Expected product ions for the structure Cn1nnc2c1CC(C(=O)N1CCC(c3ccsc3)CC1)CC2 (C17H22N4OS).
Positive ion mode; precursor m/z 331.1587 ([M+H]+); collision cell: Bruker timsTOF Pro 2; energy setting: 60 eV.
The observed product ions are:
# LARGE [over 30%]
93.058 [C6H7N+] / 108.081 [C7H10N+] / 136.088 [C7H10N3+]
# MEDIUM [5 to 30%]
77.040 / 79.055 / 84.082 [C5H10N+] / 97.011 [C5H5S+] / 106.066 [C7H8N+] / 110.072 [C5H8N3+] / 123.027 [C7H7S+]
# SMALL [up to 5%]
67.055 [C5H7+] / 80.050 [C5H6N+] / 91.055 / 92.050 [C6H6N+] / 109.011 [C6H5S+] / 115.055 / 117.071 / 164.082 [C8H10N3O+] / 168.084 [C9H14NS+]
